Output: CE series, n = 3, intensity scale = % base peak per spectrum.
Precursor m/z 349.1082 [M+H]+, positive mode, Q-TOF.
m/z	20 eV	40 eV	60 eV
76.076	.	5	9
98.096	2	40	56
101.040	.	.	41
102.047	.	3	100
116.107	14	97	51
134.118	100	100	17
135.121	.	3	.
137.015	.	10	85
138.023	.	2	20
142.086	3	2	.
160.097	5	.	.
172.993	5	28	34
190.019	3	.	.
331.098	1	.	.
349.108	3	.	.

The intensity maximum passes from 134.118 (C6H16NO2+) at low energy to 102.047 (C8H6+) at high energy.
Q: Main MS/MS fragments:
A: 172.993 C8H7Cl2+, 138.023 C8H7Cl+, 137.015 C8H6Cl+, 134.118 C6H16NO2+, 116.107 C6H14NO+, 102.047 C8H6+, 101.040 C8H5+, 98.096 C6H12N+
Q: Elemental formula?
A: C15H22Cl2N2O3
Q: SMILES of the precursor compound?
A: CC(O)CN(C(=O)NC(C)c1cc(Cl)ccc1Cl)C(C)CO
